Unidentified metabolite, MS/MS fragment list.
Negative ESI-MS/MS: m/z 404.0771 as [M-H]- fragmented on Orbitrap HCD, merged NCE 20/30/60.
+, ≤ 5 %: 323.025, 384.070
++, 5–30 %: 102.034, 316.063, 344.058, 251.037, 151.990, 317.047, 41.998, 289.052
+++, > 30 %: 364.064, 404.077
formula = C20H15ClF3N3O
smiles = N#Cc1ccc(C2(C3CC3)c3cc(Cl)ccc3NC(=O)N2CC(F)(F)F)cc1
